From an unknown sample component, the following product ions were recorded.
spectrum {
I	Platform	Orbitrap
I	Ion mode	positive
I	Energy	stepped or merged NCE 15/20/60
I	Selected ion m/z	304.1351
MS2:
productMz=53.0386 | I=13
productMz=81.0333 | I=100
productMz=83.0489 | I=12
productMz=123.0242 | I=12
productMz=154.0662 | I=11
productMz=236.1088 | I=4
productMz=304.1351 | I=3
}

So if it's [M+H]+, the molecule itself is 304.1351 - 1.0073 = 303.1278 Da.
Taking C17H18FNO3 from the 17 candidates at 5 ppm (+2.5 ppm error, RDBE 9).
Product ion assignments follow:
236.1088 C13H15FNO2+, loss of C4H4O
154.0662 C8H9FNO+, loss of C9H10O2
123.0242 C7H4FO+, loss of C10H15NO2
83.0489 C5H7O+, loss of C12H12FNO2
81.0333 C5H5O+, loss of C12H14FNO2
53.0386 C4H5+, loss of C13H14FNO3
Annotation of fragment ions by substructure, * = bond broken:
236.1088 *CN(C(=O)c1ccccc1F)C1CCOCC1
154.0662 *CN(*)C(=O)c1ccccc1F
123.0242 *C(=O)c1ccccc1F
81.0333 *Cc1ccco1
Note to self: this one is O=C(c1ccccc1F)N(Cc1ccco1)C1CCOCC1, C17H18FNO3.
